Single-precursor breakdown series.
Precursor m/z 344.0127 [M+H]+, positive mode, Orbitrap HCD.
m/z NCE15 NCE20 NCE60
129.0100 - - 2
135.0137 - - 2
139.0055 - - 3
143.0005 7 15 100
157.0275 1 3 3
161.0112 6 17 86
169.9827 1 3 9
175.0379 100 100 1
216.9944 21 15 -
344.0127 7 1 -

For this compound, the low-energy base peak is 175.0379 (C5H8ClN4O+) and the high-energy base peak is 143.0005 (C5H4ClN2O+).
Formula	C12H11Cl2N5OS
Smiles	Cn1cc(Cl)c(C(=O)NNC(=S)Nc2cccc(Cl)c2)n1
